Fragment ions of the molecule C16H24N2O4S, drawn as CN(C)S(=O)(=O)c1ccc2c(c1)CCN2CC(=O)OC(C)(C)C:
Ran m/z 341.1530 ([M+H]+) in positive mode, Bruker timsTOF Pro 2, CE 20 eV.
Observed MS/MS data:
peak_mz  Rel. Int.  Ion
232.1338  100  C14H18NO2+
296.0957  93  C14H18NO4S+
192.0664  34
240.0332  32  C10H10NO4S+
248.1288  32
176.0711  31  C10H10NO2+
298.0938  9
284.0825  3  C12H16N2O4S+
